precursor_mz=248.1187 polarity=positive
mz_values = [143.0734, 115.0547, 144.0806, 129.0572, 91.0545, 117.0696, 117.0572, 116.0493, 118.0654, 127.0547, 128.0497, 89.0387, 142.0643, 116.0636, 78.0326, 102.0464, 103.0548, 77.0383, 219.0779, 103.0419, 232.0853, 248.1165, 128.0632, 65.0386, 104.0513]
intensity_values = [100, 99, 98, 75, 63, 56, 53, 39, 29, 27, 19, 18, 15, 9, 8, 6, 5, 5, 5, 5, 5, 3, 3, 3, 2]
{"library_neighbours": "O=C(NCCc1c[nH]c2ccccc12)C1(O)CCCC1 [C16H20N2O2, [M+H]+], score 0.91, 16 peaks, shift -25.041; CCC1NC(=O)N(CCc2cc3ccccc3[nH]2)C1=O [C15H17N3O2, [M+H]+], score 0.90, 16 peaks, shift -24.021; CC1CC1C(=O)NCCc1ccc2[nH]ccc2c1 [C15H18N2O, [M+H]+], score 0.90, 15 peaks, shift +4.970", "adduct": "[M+H-H2O]+", "neutral_mass": "265.1215", "candidate_formulas": "C16H15N3O (+1.8 ppm), C8H19N5O3S (+4.3 ppm), C11H15F4N3 (+6.7 ppm), C10H17F2N3O3 (-6.8 ppm), C12H21ClFNO2 (-9.4 ppm); 12 CHNOPSFCl formulas within 10 ppm", "formula": "C16H15N3O", "precursor_ion": "C16H14N3+", "smiles": "CCn1ccc2cc(NC(=O)c3ccccn3)ccc21", "instrument": "Bruker timsTOF Pro 2", "collision_energy": "40 eV", "ccs": "159.3"}
